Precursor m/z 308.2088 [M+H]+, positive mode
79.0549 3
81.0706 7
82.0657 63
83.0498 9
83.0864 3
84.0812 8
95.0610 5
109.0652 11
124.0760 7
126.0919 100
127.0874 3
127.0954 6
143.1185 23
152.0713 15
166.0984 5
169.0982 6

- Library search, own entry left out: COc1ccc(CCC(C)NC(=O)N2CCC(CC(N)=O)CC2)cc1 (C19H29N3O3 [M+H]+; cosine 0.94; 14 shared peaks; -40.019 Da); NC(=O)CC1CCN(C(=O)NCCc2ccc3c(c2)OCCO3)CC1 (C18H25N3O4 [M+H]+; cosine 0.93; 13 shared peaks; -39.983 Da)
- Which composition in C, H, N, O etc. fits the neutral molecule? C15H25N5O2
- What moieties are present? amide, urea, piperidine, pyrazole
- Proposed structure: Cc1[nH]ncc1CCCNC(=O)N1CCC(CC(N)=O)CC1
- Name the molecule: 4-(carbamoylmethyl)-N-[3-(5-methyl-1H-pyrazol-4-yl)propyl]piperidine-1-carboxamide
- MS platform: Bruker timsTOF Pro 2
- Which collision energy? 40 eV
- Collision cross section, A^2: 165.5
